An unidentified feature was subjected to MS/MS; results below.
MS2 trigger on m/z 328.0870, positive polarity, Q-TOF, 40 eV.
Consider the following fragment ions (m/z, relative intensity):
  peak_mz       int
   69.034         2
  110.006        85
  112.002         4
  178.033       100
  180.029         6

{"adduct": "[M+H]+", "neutral_mass": "327.0790", "precursor_ion": "C15H14N5O2S+", "fragments": "180.029 C9H2N5+; 178.033 C9H8NOS+", "formula": "C15H13N5O2S", "smiles": "Cc1oc(-c2ccsc2)nc1Cn1cnc2c(cnn2C)c1=O"}
